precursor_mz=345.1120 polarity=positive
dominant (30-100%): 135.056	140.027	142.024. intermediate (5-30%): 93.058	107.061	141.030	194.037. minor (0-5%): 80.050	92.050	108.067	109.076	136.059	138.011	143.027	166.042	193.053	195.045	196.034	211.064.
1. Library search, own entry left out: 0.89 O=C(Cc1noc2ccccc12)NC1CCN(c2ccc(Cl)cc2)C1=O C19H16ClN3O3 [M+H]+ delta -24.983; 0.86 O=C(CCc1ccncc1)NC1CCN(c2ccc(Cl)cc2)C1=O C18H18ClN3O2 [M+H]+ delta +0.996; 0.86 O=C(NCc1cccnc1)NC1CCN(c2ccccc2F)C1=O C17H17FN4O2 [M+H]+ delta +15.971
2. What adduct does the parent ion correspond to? [M+H]+
3. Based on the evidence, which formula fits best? C17H17ClN4O2
4. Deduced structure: O=C(NCc1ccncc1)NC1CCN(c2ccc(Cl)cc2)C1=O
5. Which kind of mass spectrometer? Bruker timsTOF Pro 2
6. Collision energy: 40 eV
7. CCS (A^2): 178.3
